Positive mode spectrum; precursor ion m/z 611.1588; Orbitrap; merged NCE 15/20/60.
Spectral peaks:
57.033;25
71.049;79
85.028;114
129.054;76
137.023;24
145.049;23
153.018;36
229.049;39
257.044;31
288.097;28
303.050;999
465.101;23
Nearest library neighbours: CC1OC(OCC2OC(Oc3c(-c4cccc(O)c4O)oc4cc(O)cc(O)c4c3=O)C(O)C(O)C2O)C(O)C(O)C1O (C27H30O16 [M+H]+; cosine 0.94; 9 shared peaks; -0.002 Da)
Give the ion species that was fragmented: [M+H]+
Possible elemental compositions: C18H33Cl2FN8O8S (+2.0 ppm), C21H23FN10O11 (-2.7 ppm), C27H30O16 (-3.1 ppm), C19H38Cl2F2N2O11S (-4.3 ppm), C27H38Cl2FO6PS (+4.5 ppm); 513 CHNOPSFCl formulas within 5 ppm
So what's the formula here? C27H30O16
What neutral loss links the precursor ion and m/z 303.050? C12H20O9
Ontology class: Phenylpropanoids and polyketides > Flavonoids > Flavonoid glycosides
State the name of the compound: RUTIN
Structural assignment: CC1OC(OCC2OC(Oc3c(-c4ccc(O)c(O)c4)oc4cc(O)cc(O)c4c3=O)C(O)C(O)C2O)C(O)C(O)C1O
Organisms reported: Hypericum perforatum, Styphnolobium japonicum, Vitis vinifera and 667 more
